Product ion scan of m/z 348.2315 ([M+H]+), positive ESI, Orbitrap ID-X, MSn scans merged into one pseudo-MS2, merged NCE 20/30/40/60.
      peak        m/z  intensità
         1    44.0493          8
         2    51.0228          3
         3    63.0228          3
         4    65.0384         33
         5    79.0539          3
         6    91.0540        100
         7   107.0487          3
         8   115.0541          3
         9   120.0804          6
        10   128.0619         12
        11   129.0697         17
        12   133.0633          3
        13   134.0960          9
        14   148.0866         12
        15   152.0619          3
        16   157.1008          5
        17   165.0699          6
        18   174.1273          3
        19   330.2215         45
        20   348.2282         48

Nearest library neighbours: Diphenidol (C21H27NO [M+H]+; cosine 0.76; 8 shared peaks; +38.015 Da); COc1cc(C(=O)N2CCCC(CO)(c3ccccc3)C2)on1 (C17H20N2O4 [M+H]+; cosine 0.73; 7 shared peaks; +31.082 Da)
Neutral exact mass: 347.2249
What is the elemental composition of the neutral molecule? C24H29NO
Peak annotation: 330.2215 C24H28N+; 129.0697 C10H9+; 128.0619 C10H8+; 91.0540 C7H7+; 65.0384 C5H5+
Mass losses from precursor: H2O (water) to 330.2215
Substance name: 5-[benzyl(methyl)amino]-1-cyclopentyl-1-phenylpent-3-yn-1-ol
Structure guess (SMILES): CN(CC#CCC(O)(c1ccccc1)C1CCCC1)Cc1ccccc1
